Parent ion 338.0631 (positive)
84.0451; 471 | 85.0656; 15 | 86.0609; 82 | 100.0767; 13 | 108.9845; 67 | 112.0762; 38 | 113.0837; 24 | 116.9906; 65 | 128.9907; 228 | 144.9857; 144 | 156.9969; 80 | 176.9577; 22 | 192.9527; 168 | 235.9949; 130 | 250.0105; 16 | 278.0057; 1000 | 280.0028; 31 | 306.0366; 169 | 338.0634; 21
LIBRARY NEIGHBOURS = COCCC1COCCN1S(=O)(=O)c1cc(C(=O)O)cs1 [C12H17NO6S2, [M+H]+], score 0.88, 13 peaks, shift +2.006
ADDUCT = [M+H]+
FORMULA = C13H17ClFNO4S
NEUTRAL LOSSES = CH4O (methanol) to 306.0366
SMILES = COCCC1COCCN1S(=O)(=O)c1c(F)cccc1Cl
INSTRUMENT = Bruker timsTOF Pro 2
COLLISION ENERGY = stepped 20/40/60 eV
CCS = 160.4
